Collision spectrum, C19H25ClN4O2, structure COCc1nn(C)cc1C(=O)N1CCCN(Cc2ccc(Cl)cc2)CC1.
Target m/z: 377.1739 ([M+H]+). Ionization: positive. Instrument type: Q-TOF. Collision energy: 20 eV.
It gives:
{"mz": 123.0556, "i": 26} <C6H7N2O+>
{"mz": 153.0664, "i": 100} <C7H9N2O2+>
{"mz": 166.0981, "i": 10} <C8H12N3O+>
{"mz": 192.1135, "i": 3} <C10H14N3O+>
{"mz": 210.1237, "i": 4} <C10H16N3O2+>
{"mz": 220.1322, "i": 25}
{"mz": 290.1047, "i": 3}
{"mz": 345.1474, "i": 46} <C18H22ClN4O+>
{"mz": 377.1739, "i": 84} <C19H26ClN4O2+>
CCS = 186.1
